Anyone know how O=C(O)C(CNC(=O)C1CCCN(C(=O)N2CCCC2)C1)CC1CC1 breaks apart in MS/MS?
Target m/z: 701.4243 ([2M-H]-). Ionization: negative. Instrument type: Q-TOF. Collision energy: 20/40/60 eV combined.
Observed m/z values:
224.1406:108
350.2090:999
